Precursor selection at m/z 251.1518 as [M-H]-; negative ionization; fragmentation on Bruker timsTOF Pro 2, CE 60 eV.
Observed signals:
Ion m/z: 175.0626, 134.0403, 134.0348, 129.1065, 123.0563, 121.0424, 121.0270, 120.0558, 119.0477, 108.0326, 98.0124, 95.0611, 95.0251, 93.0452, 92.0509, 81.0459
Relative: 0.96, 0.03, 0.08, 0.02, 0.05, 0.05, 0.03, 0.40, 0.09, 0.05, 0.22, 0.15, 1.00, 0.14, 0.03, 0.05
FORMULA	C12H20N4O2
SMILES	Cc1cc(CC(=O)NC(C(N)=O)C(C)(C)C)n[nH]1
